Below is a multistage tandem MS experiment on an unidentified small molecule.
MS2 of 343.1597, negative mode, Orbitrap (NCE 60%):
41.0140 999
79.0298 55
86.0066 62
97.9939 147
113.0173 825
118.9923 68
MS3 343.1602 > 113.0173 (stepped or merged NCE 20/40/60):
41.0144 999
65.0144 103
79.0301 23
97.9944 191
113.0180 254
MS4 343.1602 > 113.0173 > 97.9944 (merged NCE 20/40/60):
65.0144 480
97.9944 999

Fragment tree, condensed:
C18H23N4OS- -(C14H18N2O)-> C4H5N2S- -(CH3)-> C3H2N2S-
{"adduct": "[M-H]-", "formula": "C18H24N4OS", "smiles": "Cc1cnc(NC(=O)NC2CCN(CCc3ccccc3)CC2)s1"}
